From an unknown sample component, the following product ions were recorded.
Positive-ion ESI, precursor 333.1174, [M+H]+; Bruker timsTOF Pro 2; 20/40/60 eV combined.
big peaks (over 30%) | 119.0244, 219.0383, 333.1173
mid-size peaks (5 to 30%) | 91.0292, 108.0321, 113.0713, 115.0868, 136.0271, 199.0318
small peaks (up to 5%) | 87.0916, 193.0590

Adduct [M+H]+ -> M = 333.1174 - 1.0073 = 332.1101 Da
Formula: C13H15F3N4O3, +1.5 ppm, RDBE 7 (one of 73 candidates at 10 ppm).
Identify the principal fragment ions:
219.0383 C8H6F3N2O2+, loss of C5H10N2O
199.0318 C8H5F2N2O2+, loss of C5H11FN2O
193.0590 C7H8F3N2O+, loss of C6H8N2O2
136.0271 C6H4N2O2+, loss of C7H12F3N2O
119.0244 C6H3N2O+, loss of C7H13F3N2O2
115.0868 C5H11N2O+, loss of C8H5F3N2O2
113.0713 C5H9N2O+, loss of C8H7F3N2O2
108.0321 C5H4N2O+, loss of C8H12F3N2O2
91.0292 C5H3N2+, loss of C8H13F3N2O3
Assign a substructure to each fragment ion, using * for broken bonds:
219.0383 *C(=O)Nc1ccnc(OCC(F)(F)F)c1
193.0590 *Nc1ccnc(OCC(F)(F)F)c1
136.0271 *Oc1cc(NC(*)=O)ccn1
119.0244 *C(=O)Nc1ccnc(*)c1
Identified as 2-methyl-3-oxo-N-[2-(2,2,2-trifluoroethoxy)pyridin-4-yl]piperazine-1-carboxamide (C13H15F3N4O3); SMILES: CC1C(=O)NCCN1C(=O)Nc1ccnc(OCC(F)(F)F)c1
